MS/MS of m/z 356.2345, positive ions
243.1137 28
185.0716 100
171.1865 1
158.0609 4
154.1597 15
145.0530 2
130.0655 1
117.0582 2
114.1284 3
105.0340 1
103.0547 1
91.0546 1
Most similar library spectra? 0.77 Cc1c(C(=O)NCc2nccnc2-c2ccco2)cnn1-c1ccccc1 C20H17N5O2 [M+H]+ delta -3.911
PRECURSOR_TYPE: [M+H]+
Candidate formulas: C15H31F2N3O4 (-2.9 ppm), C12H31FN7O2P (+3.2 ppm), C21H29N3O2 (+3.5 ppm), C10H29N9O5 (-5.5 ppm), C11H33N9S2 (-7.9 ppm); 30 CHNOPSFCl formulas within 10 ppm
Top-ranked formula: C21H29N3O2
Library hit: N-[1-(3,5-dimethylpiperidin-1-yl)propan-2-yl]-2-(5-phenyl-1,2-oxazol-3-yl)acetamide
SMILES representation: C1C(C)CC(C)CN1CC(C)NC(=O)Cc1cc(-c2ccccc2)on1
Instrument: Bruker timsTOF Pro 2
Which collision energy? 40 eV
CCS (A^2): 188.9
